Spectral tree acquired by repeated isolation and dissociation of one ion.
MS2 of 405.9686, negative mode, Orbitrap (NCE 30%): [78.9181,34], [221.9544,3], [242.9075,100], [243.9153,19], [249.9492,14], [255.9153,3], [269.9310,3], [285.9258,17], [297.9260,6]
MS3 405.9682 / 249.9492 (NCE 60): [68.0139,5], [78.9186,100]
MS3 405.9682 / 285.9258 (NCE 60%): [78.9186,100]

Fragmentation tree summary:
C14H14BrClNO6-, minus C4H8O4 gives C10H6BrClNO2-
ADDUCT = [M-H]-
FORMULA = C14H15BrClNO6
SMILES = OCC1OC(Oc2c[nH]c3ccc(Br)c(Cl)c23)C(O)C(O)C1O
NAME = X-Gal
